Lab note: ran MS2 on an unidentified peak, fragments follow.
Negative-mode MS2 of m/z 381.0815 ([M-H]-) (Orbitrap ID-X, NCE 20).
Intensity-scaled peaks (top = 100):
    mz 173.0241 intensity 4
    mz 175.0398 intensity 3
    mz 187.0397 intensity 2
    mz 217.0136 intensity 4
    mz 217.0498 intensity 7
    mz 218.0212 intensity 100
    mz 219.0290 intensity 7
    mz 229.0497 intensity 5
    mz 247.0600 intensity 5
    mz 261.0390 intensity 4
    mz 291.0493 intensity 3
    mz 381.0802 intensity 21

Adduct [M-H]- -> M = 381.0815 + 1.0073 = 382.0888 Da
5 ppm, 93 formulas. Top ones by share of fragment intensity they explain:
C16H13F3N4O4 -0.3 ppm, 100%
C18H19FO6S +0.4 ppm, 100%
C14H18N6O3S2 +1.6 ppm, 100%
C17H18O10 -3.2 ppm, 100%
Tie-break: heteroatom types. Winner C17H18O10 (-3.2 ppm, RDBE 9); runner-up C16H13F3N4O4 needs more element kinds.
Explained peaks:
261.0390 C13H9O6-, loss of C4H8O4
247.0600 C13H11O5-, loss of C4H6O5
229.0497 C13H9O4-, loss of C4H8O6
219.0290 C11H7O5-, loss of an anhydrohexose (C6H10O5)
218.0212 C11H6O5-, loss of C6H11O5
217.0498 C12H9O4-, loss of C5H8O6
217.0136 C11H5O5-, loss of C6H12O5
175.0398 C10H7O3-, loss of C7H10O7
173.0241 C10H5O3-, loss of C7H12O7
These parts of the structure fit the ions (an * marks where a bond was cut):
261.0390 *C(O)C(*)Oc1c(C(=O)O)cc(O)c2cccc(O)c12
219.0290 *Oc1c(C(=O)O)cc(O)c2cccc(O)c12
218.0212 *Oc1c(C(=O)O)cc(O)c2cccc(O)c12
217.0136 *Oc1c(C(=O)O)cc(O)c2cccc(O)c12
It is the C17H18O10 compound drawn as O=C(O)c1cc(O)c2cccc(O)c2c1OC1OC(CO)C(O)C(O)C1O.
